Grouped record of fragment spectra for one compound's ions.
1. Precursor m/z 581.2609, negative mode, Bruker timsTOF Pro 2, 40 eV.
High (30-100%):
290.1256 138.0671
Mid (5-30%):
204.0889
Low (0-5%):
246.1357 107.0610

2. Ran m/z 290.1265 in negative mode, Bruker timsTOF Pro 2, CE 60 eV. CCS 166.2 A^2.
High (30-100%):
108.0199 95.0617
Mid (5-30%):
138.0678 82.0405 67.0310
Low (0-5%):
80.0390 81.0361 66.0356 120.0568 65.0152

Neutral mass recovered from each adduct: 291.1341 from 581.2609 as [2M-H]-; 291.1338 from 290.1265 as [M-H]-.
Formula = C13H17N5O3
Fragments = from the [2M-H]- precursor, 290.1256 C13H16N5O3-, 246.1357 C12H16N5O-, 204.0889 C9H10N5O-, 138.0671 C6H8N3O-
Smiles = c1cc(NC(=O)c2cnn(CC)c2)nn1C(C)(C)C(=O)O
